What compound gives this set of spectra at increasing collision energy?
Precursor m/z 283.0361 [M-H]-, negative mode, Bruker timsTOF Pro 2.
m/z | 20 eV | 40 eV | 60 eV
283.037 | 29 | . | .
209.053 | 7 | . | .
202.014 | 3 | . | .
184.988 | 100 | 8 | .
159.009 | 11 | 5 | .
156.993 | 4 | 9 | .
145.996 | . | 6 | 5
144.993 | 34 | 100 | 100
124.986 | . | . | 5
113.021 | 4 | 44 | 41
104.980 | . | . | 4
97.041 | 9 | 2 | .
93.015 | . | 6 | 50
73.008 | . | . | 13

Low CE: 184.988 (C8H3F2OS-) most intense. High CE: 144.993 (C6H3F2S-) most intense.
Formula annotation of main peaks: 184.988 C8H3F2OS-, 159.009 C7H5F2S-, 144.993 C6H3F2S-, 113.021 C6H3F2-, 93.015 C6H2F-, 73.008 C6H-. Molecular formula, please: C12H10F2N2O2S. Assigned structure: Cc1cc(NC(=O)CSc2ccc(F)c(F)c2)on1.
